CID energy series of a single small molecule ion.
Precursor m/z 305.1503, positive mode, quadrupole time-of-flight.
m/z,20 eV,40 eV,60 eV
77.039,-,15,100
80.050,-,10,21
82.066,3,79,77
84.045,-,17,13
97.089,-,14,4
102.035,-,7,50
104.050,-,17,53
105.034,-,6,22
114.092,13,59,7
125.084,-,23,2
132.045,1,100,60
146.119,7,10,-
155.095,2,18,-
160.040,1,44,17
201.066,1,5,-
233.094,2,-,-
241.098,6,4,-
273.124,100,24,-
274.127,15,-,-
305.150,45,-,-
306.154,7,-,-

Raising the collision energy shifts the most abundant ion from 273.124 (C15H17N2O3+) to 77.039 (C6H5+).
How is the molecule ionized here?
[M+H]+
For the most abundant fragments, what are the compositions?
273.124 C15H17N2O3+; 160.040 C9H6NO2+; 155.095 C8H13NO2+; 132.045 C8H6NO+; 125.084 C7H11NO+; 114.092 C6H12NO+; 104.050 C7H6N+; 102.035 C7H4N+
Neutral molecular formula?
C16H20N2O4
Putative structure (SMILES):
COCC1CC(OC)CN1C(=O)Cc1noc2ccccc12
